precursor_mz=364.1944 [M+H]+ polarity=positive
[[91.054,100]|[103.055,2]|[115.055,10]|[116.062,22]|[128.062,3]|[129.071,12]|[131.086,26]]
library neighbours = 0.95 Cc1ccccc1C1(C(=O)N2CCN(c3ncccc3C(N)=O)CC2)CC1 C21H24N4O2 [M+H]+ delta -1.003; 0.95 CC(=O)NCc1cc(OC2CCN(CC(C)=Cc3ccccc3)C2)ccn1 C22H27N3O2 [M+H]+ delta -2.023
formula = C20H29NO3S
fragments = 131.086 C10H11+, 129.071 C10H9+, 116.062 C9H8+, 115.055 C9H7+, 91.054 C7H7+
rdbe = 7
smiles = CC1CCCCC1NC(=O)C(C)S(=O)(=O)Cc1ccccc1C1CC1
instrument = Bruker timsTOF Pro 2
collision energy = 60 eV
ccs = 184.3
